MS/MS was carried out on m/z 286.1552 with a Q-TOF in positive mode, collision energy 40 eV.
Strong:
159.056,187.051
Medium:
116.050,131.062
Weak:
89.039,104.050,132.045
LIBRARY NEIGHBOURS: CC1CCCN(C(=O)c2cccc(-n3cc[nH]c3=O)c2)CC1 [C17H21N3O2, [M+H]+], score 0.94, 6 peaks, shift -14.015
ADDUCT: [M+H]+
CANDIDATE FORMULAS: C16H19N3O2 (+0.7 ppm), C10H25Cl2N5 (-2.7 ppm), C11H20ClN7 (+3.7 ppm), C11H19F4N3O (+5.3 ppm); 22 CHNOPSFCl formulas within 10 ppm
FORMULA: C16H19N3O2
FRAGMENTS: 187.051 C10H7N2O2+, 159.056 C9H7N2O+, 116.050 C8H6N+
SMILES: O=C(c1cccc(-n2cc[nH]c2=O)c1)N1CCCCCC1
